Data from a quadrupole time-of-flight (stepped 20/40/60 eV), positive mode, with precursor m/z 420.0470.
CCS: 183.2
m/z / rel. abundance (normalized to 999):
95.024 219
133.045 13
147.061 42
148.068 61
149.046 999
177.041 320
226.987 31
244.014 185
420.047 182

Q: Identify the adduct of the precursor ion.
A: [M+H]+
Q: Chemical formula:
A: C17H15BrFN5O2
Q: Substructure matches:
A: amide; benzene ring; pyrrolidine; pyrazole; aryl fluoride; aryl bromide
Q: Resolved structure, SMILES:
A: O=C(Cn1ncn2nccc2c1=O)N1CCCC1c1ccc(Br)c(F)c1
Q: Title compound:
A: 5-{2-[2-(4-bromo-3-fluorophenyl)pyrrolidin-1-yl]-2-oxoethyl}-4H,5H-pyrazolo[1,5-d][1,2,4]triazin-4-one
